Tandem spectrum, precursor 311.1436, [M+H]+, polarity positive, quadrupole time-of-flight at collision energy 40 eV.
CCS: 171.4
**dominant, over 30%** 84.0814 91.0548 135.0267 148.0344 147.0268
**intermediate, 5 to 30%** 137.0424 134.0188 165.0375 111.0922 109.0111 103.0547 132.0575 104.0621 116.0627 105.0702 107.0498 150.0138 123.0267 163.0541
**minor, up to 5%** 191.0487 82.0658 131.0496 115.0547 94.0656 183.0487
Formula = C15H22N2O3S
Groups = lactam; sulfonamide; benzene ring
Smiles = c1ccc(C(C)C)c(S(=O)(=O)NC2CCCCNC2=O)c1
Name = N-(2-oxoazepan-3-yl)-2-(propan-2-yl)benzene-1-sulfonamide
